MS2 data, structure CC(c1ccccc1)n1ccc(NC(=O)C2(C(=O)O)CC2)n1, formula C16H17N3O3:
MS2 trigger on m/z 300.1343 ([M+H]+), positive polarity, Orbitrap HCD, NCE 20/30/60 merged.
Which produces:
**DOMINANT (> 30 %)** 84.0553 [C3H6N3+],85.0644,105.0695 [C8H9+],196.0717 [C8H10N3O3+],300.1342 [C16H18N3O3+]
**INTERMEDIATE (5–30 %)** 43.0177 [C2H3O+],57.0696 [C4H9+],67.0539,79.0539 [C6H7+],95.0124 [C5H3O2+],95.0485,96.0804,103.0538 [C8H7+],110.0345 [C4H4N3O+],113.0230 [C5H5O3+],119.0601,178.0611 [C8H8N3O2+],188.0818 [C10H10N3O+]
